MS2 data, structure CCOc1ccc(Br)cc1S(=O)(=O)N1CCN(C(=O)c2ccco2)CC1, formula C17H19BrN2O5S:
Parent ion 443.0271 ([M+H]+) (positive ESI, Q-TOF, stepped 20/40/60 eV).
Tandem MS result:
68.0499 [8%] (C4H6N+) / 69.0578 [2%] (C4H7N+) / 83.0605 [4%] (C4H7N2+) / 84.0687 [4%] (C4H8N2+) / 95.0134 [100%] (C5H3O2+) / 112.0403 [3%] (C5H6NO2+) / 138.0135 [3%] (C7H6OS+) / 138.0553 [2%] (C7H8NO2+) / 142.9501 [6%] (C5H4Br+) / 179.0817 [5%] (C9H11N2O2+) / 190.9169 [9%] (C5H4BrOS+) / 218.9114 [13%] (C6H4BrO2S+) / 375.0013 [5%] (C13H16BrN2O4S+) / 443.0278 [42%] (C17H20BrN2O5S+)
CCS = 190.7
